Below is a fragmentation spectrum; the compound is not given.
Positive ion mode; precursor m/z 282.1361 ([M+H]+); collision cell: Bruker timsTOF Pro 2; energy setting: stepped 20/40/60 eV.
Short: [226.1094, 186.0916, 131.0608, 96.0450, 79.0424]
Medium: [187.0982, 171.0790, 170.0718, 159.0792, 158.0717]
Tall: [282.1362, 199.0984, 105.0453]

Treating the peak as [M+H]+ leaves a neutral of 282.1361 - 1.0073 = 281.1288 Da.
Neutral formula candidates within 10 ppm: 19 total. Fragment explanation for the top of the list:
C13H20N3O2P -1.7 ppm, 86%
C14H20ClN3O -2.4 ppm, 69%
C15H15N5O +4.1 ppm, 100%
C10H15F4N5 +8.8 ppm, 55%
Consensus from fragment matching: C15H15N5O (+4.1 ppm error, RDBE 11).
Breaking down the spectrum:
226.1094 C12H12N5+, loss of C3H4O
199.0984 C11H11N4+, loss of C4H5NO
187.0982 C10H11N4+, loss of C5H5NO
170.0718 C10H8N3+, loss of C5H8N2O
158.0717 C9H8N3+, loss of C6H8N2O
105.0453 C6H5N2+, loss of C9H11N3O
96.0450 C5H6NO+, loss of C10H10N4
79.0424 C5H5N+, loss of C10H11N4O
Possible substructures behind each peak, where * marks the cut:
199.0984 *CNc1cc(C)nc(-c2ccncc2)n1
187.0982 *Nc1cc(C)nc(-c2ccncc2)n1
170.0718 *c1cc(C)nc(-c2ccncc2)n1
158.0717 *c1cc(*)nc(-c2ccncc2)n1
The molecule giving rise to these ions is Cc1cc(NCc2cc(C)on2)nc(-c2ccncc2)n1 (C15H15N5O).
